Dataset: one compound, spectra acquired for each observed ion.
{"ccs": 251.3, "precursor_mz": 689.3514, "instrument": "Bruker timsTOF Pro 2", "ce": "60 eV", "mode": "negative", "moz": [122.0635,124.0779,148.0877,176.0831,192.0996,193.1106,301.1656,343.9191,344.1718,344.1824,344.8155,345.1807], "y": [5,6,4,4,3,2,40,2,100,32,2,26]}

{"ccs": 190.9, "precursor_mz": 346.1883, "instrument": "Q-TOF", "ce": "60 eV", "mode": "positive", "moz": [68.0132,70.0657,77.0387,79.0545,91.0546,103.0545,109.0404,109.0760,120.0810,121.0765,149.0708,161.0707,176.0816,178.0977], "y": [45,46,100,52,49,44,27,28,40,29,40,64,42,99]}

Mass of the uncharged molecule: 345.1793 from 689.3514 as [2M-H]-; 345.1810 from 346.1883 as [M+H]+.
{"formula": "C17H23N5O3", "fragments": "from the [2M-H]- precursor, 344.1718 C17H22N5O3-; 176.0831 C9H10N3O-; 148.0877 C8H10N3-; 124.0779 C7H10NO-", "smiles": "CCC(C)c1cc(C(=O)N2CCCC(c3cc(C(N)=O)[nH]n3)C2)on1", "name": "3-{1-[3-(butan-2-yl)-1,2-oxazole-5-carbonyl]piperidin-3-yl}-1H-pyrazole-5-carboxamide"}
